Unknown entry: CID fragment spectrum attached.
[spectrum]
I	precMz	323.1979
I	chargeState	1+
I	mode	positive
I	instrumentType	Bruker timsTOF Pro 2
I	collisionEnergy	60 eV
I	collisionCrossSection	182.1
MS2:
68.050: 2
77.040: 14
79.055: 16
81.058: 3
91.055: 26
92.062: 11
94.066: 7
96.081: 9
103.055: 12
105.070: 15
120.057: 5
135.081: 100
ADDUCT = [M+H]+
FORMULA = C17H26N2O4
NAME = 2-(hydroxymethyl)-4-methoxy-N-[(4-methoxy-2-methylphenyl)methyl]-2-methylpyrrolidine-1-carboxamide
SMILES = COc1ccc(CNC(=O)N2CC(OC)CC2(C)CO)c(C)c1
